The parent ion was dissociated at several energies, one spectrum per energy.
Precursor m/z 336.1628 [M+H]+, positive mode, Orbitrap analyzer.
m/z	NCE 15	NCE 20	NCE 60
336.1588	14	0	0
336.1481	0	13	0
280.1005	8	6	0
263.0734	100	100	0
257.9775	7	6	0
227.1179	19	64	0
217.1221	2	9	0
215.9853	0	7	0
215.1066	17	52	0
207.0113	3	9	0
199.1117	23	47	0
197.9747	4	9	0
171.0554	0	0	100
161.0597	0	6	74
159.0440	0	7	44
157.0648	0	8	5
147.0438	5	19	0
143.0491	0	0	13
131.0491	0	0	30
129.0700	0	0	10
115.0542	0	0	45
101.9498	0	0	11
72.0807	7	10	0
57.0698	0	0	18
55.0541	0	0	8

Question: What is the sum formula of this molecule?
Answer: C18H25NO3S
Question: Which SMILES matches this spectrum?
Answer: CCCCOc1ccc2cc(S(=O)(=O)NCC(C)C)ccc2c1
Question: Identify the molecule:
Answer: 6-butoxy-N-isobutyl-2-naphthalenesulfonamide
